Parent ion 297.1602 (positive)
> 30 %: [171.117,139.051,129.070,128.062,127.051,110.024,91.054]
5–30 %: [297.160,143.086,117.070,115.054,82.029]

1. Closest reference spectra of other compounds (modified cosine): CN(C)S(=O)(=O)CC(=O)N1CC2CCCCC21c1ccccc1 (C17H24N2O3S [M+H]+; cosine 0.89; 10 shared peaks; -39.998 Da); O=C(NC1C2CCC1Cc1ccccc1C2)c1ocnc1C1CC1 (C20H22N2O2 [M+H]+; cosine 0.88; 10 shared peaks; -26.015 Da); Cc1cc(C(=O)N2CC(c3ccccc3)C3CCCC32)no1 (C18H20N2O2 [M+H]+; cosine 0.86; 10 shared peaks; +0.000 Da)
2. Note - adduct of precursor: [M+H]+
3. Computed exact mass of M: 296.1525
4. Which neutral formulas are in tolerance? C18H20N2O2 (+1.5 ppm), C13H23F3N2S (-1.6 ppm), C12H26Cl2N4 (-1.8 ppm), C15H21FN2O3 (-2.4 ppm), C15H24ClF3 (+3.6 ppm); 25 CHNOPSFCl formulas within 10 ppm
5. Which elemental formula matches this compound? C18H20N2O2
6. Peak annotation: 171.117 C13H15+, 139.051 C6H7N2O2+, 129.070 C10H9+, 128.062 C10H8+, 127.051 C5H7N2O2+, 110.024 C5H4NO2+, 91.054 C7H7+, 82.029 C4H4NO+
7. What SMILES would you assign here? O=C(Cc1ccon1)N1CC2CCCCC21c1ccccc1
8. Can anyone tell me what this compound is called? 2-(1,2-oxazol-3-yl)-1-{6-phenyl-7-azabicyclo[4.2.0]octan-7-yl}ethan-1-one
9. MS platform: Bruker timsTOF Pro 2
10. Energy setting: stepped 20/40/60 eV
11. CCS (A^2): 165.1
